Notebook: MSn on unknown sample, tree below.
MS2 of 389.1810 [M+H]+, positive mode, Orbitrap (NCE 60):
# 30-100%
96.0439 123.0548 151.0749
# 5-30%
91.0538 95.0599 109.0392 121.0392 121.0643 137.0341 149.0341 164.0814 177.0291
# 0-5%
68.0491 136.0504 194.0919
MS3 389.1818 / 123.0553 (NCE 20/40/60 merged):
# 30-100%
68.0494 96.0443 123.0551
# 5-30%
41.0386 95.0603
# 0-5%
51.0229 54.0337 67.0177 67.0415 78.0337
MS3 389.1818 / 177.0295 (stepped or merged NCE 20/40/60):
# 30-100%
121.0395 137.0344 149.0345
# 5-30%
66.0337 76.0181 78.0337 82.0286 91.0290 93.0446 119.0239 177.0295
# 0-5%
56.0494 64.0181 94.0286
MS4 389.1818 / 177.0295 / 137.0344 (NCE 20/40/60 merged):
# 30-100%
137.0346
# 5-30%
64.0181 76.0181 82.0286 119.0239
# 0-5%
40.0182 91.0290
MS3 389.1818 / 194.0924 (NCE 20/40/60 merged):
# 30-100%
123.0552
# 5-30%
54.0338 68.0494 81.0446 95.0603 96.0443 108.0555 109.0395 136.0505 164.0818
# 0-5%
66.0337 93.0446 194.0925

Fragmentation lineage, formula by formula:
C19H25N4O5+, minus C13H18N2O4 gives C6H7N2O+
C19H25N4O5+, minus C11H20N2O2 gives C8H5N2O3+, minus C2O gives C6H5N2O2+
C19H25N4O5+, minus C10H13NO3 gives C9H12N3O2+
FORMULA	C19H24N4O5
NAME	N-[(3,5-DIMETHOXYPHENYL)METHYL]-2-({5-[(ETHYLCARBAMOYL)AMINO]PYRIDIN-2-YL}OXY)ACETAMIDE
SMILES	C(C)NC(=O)Nc1ccc(OCC(=O)NCc2cc(OC)cc(OC)c2)nc1
